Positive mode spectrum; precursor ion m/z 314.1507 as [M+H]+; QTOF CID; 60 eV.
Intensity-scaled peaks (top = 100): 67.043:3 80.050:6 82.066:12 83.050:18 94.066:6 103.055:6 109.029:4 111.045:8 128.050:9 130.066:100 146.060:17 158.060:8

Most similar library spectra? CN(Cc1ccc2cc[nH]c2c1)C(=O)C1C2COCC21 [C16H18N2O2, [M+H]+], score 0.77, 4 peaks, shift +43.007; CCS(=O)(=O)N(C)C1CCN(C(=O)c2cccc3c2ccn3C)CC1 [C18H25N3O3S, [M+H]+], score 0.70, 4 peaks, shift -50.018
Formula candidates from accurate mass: C10H25ClN5O2P (-0.1 ppm), C17H19N3O3 (+2.5 ppm), C13H23F3NO2P (+5.0 ppm); 34 CHNOPSFCl formulas within 10 ppm
Molecular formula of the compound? C17H19N3O3
Write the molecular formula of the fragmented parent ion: C17H20N3O3+
Main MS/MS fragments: 146.060 C9H8NO+; 130.066 C9H8N+; 128.050 C9H6N+; 83.050 C5H7O+; 82.066 C5H8N+
Identify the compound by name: rac-(3aR,6aR)-N-[(2-oxo-1,2-dihydroquinolin-4-yl)methyl]-hexahydro-1H-furo[3,4-c]pyrrole-3a-carboxamide
Annotated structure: O=C(NCc1cc(=O)[nH]c2ccccc12)C12CNCC1COC2
